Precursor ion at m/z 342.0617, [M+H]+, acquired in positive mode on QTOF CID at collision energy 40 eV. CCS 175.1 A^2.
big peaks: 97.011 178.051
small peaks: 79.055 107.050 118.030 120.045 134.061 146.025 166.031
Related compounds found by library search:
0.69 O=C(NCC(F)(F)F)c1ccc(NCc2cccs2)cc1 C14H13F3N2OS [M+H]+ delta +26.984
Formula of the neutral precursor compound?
C15H13F2NO4S
Q: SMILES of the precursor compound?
c1cscc1CC(=O)Nc1ccc(C(=O)OC)cc1OC(F)F
What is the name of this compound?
methyl 3-(difluoromethoxy)-4-[2-(thiophen-3-yl)acetamido]benzoate
